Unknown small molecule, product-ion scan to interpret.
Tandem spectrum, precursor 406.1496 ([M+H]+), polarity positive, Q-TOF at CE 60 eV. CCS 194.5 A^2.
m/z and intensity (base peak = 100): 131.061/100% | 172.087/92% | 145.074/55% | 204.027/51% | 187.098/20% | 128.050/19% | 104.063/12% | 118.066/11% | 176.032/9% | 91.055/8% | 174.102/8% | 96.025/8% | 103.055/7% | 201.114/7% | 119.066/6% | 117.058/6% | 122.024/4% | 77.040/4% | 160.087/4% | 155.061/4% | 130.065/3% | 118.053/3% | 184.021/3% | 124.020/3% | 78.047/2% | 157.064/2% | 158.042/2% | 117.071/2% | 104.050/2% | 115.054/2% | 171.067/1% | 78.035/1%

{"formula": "C19H18F3N5O2", "smiles": "CC(c1ccc(-n2cncn2)cc1)N(C)C(=O)c1cccnc1OCC(F)(F)F"}
